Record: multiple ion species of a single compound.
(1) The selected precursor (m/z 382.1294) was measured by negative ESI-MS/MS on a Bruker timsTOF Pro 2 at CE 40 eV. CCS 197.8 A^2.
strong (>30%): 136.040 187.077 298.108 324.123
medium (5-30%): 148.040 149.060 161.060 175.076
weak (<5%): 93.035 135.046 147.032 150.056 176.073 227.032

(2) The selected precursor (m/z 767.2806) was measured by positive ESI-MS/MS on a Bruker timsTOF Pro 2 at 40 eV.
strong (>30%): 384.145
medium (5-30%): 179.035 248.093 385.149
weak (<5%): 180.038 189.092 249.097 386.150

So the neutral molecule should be 383.1367 from 382.1294 as [M-H]-, 383.1367 from 767.2806 as [2M+H]+.
- Determine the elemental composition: C21H21NO6
- What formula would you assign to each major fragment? from the [M-H]- precursor, 324.123 C19H18NO4-, 298.108 C17H16NO4-, 187.077 C12H11O2-, 161.060 C10H9O2-, 136.040 C7H6NO2-
- What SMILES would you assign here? O=C(O)COc1cccc(C(=O)N2CCCC2c2cccc3c2OCCO3)c1
